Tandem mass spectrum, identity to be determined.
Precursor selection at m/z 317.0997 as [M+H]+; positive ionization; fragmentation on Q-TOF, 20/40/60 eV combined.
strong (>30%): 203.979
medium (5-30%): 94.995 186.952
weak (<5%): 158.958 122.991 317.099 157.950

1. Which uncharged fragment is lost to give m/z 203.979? C7H15N
2. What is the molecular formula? C13H20N2O3S2
3. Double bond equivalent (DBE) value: 5
4. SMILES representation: C1CC1N(CC(C)C)C(=O)c1cc(S(N)(=O)=O)c(C)s1
